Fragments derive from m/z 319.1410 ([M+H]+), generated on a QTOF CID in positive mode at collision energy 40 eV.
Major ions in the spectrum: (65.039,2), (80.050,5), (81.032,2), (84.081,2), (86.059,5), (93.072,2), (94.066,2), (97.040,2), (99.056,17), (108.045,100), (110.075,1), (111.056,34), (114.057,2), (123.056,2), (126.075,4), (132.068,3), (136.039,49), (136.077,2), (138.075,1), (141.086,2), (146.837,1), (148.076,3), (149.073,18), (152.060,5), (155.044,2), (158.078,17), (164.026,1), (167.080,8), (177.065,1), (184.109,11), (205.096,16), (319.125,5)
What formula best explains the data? C15H18N4O4
What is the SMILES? c1(O)cc(C)cnc1C(=O)NC1COCC1Oc1cnn(C)c1
